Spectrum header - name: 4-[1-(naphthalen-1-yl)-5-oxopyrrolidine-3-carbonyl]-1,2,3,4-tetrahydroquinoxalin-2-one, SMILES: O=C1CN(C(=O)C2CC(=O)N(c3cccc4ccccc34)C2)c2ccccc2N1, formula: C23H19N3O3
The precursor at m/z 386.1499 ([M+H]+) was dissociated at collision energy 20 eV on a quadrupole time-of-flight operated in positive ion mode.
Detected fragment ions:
m/z,Height %
156.082,100
231.078,15
238.087,10
247.066,3
248.069,3
386.151,85
CCS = 190.8
